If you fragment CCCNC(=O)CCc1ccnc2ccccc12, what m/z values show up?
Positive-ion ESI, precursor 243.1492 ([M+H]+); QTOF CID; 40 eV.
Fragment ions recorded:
strong (>30%): 156.0813
medium (5-30%): 155.0730 154.0659 143.0734
weak (<5%): 129.0701
CCS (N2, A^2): 159.2
